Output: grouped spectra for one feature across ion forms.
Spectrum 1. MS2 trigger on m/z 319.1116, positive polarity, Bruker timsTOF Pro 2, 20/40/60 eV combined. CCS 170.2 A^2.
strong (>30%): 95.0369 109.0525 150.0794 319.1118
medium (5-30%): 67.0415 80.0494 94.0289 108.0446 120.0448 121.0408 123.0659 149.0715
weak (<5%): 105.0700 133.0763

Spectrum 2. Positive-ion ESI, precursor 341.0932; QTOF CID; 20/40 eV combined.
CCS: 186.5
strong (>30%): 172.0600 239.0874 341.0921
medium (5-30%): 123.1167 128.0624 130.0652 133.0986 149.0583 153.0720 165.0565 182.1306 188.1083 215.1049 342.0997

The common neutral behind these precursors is 318.1043 from 319.1116 as [M+H]+; 318.1040 from 341.0932 as [M+Na]+.
- Top-ranked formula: C16H18N2O3S
- Determine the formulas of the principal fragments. from the [M+H]+ precursor, 150.0794 C8H10N2O+, 121.0408 C6H5N2O+, 109.0525 C6H7NO+, 95.0369 C5H5NO+, 94.0289 C5H4NO+
- Assigned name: 1-(2,4-dimethylbenzenesulfonyl)-3-methyl-1H,2H,3H-pyrido[2,3-b][1,4]oxazine
- Compound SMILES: Cc1ccc(S(=O)(=O)N2CC(C)Oc3ncccc32)c(C)c1
